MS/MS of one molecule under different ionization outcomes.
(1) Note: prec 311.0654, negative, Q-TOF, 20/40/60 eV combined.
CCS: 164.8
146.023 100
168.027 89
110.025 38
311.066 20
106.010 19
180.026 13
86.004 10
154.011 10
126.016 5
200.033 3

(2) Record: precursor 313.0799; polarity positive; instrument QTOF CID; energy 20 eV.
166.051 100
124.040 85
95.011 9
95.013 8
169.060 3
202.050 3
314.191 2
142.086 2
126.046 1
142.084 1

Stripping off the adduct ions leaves 312.0727 from 311.0654 as [M-H]-, 312.0726 from 313.0799 as [M+H]+.
Q: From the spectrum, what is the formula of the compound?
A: C14H11F3N2O3
Q: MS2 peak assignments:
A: from the [M+H]+ precursor, 166.051 C8H8NO3+
Q: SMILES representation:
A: O=C(CCNC(=O)c1ccco1)Nc1ccc(F)c(F)c1F
Q: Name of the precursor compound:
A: 3-[(furan-2-yl)formamido]-N-(2,3,4-trifluorophenyl)propanamide
